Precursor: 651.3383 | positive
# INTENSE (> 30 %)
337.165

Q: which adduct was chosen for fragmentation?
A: [2M+Na]+
Q: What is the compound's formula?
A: C17H22N4O2
Q: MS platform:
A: Bruker timsTOF Pro 2
Q: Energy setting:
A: 60 eV
Q: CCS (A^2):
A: 247.1
